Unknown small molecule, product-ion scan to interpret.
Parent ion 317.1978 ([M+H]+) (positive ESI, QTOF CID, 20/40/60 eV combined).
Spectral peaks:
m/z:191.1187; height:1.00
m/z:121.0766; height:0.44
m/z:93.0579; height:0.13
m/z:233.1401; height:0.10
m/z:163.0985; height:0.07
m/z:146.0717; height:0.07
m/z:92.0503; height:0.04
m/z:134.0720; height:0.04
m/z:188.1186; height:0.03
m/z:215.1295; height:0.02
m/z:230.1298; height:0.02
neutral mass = 316.1899
precursor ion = C17H25N4O2+
fragments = 191.1187 C11H15N2O+, 121.0766 C7H9N2+, 93.0579 C6H7N+
formula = C17H24N4O2
rdbe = 8
groups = amide; aniline nitrogen; benzene ring
smiles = CCCC(=O)Nc1cccc(NCc2noc(CC(C)C)n2)c1
